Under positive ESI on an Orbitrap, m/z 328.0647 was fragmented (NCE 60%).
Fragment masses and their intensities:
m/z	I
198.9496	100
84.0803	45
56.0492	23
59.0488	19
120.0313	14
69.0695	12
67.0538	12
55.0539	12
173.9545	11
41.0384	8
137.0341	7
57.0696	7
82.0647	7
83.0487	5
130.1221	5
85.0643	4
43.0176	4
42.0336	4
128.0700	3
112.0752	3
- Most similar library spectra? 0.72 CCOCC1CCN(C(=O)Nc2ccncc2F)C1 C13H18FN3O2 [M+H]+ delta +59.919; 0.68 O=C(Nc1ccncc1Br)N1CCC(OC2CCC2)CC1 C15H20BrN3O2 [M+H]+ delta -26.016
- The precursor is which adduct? [M+H]+
- Which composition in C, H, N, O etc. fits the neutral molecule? C13H18BrN3O2
- Major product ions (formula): 198.9496 C6H4BrN2O+; 120.0313 C6H4N2O+; 84.0803 C5H10N+; 69.0695 C5H9+; 67.0538 C5H7+; 59.0488 C3H7O+; 56.0492 C3H6N+; 55.0539 C4H7+
- Please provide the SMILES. CCOCC1CCN(C(=O)Nc2ccncc2Br)C1
